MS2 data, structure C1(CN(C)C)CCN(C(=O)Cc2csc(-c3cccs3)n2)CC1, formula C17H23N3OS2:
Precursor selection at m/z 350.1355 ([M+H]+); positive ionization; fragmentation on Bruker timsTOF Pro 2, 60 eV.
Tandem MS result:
w [<5%]: 69.070	136.022 | m [5-30%]: 70.995	110.006	152.983	181.990	207.989 | s [>30%]: 98.097	179.994
Collision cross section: 173.5
